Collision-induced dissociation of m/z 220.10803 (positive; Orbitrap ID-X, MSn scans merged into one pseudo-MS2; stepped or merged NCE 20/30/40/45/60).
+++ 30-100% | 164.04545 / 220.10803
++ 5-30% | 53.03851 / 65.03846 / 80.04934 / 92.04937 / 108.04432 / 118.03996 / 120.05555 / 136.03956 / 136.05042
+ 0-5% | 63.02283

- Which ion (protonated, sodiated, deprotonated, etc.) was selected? [M+H]+
- MolecularFormula: C11H13N3O2
- Interpreted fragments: 164.04545 C7H6N3O2+, 136.05042 C6H6N3O+, 120.05555 C6H6N3+, 118.03996 C6H4N3+
- Candidate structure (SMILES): CC(C)Cn1ncc2cc(C(=O)O)cnc21
